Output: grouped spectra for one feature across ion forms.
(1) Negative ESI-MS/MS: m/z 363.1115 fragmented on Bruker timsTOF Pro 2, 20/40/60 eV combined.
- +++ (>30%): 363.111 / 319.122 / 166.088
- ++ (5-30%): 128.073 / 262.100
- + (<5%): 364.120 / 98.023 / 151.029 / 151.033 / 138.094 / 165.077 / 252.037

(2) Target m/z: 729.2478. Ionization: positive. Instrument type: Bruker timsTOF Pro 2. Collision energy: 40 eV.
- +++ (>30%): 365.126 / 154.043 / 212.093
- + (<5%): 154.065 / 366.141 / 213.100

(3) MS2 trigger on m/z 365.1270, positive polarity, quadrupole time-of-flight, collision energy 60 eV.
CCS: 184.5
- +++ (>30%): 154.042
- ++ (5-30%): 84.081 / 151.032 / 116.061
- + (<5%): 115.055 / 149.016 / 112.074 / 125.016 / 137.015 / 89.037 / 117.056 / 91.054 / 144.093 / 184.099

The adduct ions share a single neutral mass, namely 364.1188 from 363.1115 as [M-H]-; 364.1203 from 729.2478 as [2M+H]+; 364.1197 from 365.1270 as [M+H]+.
Question: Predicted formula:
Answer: C18H21ClN2O4
Question: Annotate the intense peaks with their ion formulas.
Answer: from the [M-H]- precursor, 319.122 C17H20ClN2O2-, 262.100 C15H17ClNO-, 166.088 C9H12NO2-, 128.073 C6H10NO2-
Question: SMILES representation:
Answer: CN1C(=O)CC(C(=O)N2CCCC(C(=O)O)C2)C1c1cccc(Cl)c1
Question: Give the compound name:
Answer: 1-[2-(3-chlorophenyl)-1-methyl-5-oxopyrrolidine-3-carbonyl]piperidine-3-carboxylic acid
